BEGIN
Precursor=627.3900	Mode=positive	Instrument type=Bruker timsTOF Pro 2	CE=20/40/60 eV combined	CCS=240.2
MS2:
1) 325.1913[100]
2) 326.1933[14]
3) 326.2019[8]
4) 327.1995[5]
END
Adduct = [2M+Na]+
Formula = C18H26N2O2
